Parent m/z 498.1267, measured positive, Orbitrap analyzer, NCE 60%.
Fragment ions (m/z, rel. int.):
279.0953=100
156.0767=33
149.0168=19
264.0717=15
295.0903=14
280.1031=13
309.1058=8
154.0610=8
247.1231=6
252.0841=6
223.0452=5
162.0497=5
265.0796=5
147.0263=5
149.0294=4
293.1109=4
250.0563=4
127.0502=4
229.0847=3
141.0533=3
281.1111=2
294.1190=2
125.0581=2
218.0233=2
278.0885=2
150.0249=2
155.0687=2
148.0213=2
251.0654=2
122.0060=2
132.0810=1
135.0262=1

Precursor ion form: [M+H]+
What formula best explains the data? C23H23N5O4S2
Write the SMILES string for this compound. CCc1ccc(-c2csc(Nc3ccc(S(=O)(=O)Nc4cc(OC)nc(OC)n4)cc3)n2)cc1
